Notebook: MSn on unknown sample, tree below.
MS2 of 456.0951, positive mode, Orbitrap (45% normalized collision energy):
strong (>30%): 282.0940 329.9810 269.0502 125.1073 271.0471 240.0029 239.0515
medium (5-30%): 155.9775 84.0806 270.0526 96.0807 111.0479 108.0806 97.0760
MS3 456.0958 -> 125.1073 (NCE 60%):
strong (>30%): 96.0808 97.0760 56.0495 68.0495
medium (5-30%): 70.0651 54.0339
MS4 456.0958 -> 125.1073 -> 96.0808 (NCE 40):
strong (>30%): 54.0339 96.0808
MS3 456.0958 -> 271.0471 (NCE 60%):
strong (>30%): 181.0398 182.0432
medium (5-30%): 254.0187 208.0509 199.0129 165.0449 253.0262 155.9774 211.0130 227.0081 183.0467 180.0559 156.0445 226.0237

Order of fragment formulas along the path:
C20H21ClF2N3O3S+ -(C13H8ClF2NO3S)-> C7H13N2+ -(CH3N)-> C6H10N+
Precursor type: [M+H]+
Neutral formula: C20H20ClF2N3O3S
Inferred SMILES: O=C(c1cc(S(=O)(=O)Nc2ccccc2F)c(F)cc1Cl)N1CCN2CCCC2C1
